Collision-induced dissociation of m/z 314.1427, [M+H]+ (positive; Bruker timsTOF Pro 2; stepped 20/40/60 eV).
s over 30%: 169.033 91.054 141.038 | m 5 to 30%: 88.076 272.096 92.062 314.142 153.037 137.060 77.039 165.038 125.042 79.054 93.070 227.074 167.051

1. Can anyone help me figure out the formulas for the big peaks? 272.096 C12H18NO4S+; 169.033 C8H9O2S+; 153.037 C8H9OS+; 141.038 C7H9OS+; 92.062 C7H8+; 91.054 C7H7+; 88.076 C4H10NO+; 77.039 C6H5+
2. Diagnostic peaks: 77.039 = phenyl
3. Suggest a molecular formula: C15H23NO4S
4. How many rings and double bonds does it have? 5
5. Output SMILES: O1CCN(S(=O)(=O)c2cc(C)c(C)cc2OCCC)CC1
